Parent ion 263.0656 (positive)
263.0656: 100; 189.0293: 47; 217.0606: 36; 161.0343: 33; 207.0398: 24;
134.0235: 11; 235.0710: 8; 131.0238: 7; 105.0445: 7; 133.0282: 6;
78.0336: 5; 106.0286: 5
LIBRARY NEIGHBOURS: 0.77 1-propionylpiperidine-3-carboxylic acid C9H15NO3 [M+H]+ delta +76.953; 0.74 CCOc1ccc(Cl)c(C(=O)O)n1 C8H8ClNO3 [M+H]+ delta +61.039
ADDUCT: [M+H]+
NEUTRAL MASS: 262.0590
FORMULA: C12H10N2O5
CLASS: Organoheterocyclic compounds > Diazanaphthalenes > Benzodiazines
SMILES: CCn1nc(C(=O)O)c(=O)c2cc3c(cc21)OCO3
NAME: cinoxacin
INSTRUMENT: Orbitrap ID-X
COLLISION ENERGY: NCE 20/45/60 merged
